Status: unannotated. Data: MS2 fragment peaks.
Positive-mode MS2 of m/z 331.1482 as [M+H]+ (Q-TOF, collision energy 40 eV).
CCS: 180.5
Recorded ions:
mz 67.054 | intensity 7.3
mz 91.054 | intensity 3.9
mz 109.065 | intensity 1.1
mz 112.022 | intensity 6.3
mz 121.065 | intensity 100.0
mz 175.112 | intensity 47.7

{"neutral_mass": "330.1402", "precursor_ion": "C18H23N2O2S+", "fragments": "175.112 C12H15O+; 121.065 C8H9O+; 67.054 C5H7+", "formula": "C18H22N2O2S", "rdbe": "9", "groups": "amide, methoxy, benzene ring, thiazole", "smiles": "COc1cccc(C2(C(=O)NCc3csc(C)n3)CCCC2)c1"}
